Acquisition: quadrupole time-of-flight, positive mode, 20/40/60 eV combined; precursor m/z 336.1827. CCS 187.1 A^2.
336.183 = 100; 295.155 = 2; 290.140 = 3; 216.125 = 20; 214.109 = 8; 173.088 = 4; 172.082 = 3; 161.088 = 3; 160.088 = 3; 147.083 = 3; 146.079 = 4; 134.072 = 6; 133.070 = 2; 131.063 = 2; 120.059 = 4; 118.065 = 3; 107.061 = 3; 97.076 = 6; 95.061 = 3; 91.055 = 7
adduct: [M+H]+
neutral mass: 335.1746
candidate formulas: C16H30FNOS2 (+0.4 ppm), C11H23ClFN9 (+1.6 ppm), C19H21N5O (+2.4 ppm), C15H26FNO6 (+3.0 ppm), C11H25N7O3S (+4.4 ppm); 26 CHNOPSFCl formulas within 10 ppm
formula: C19H21N5O
groups: benzene ring; morpholine; pyrazole
smiles: Cc1cc(C)n(-c2ccc(N3CCOC(c4ccccc4)C3)nn2)n1
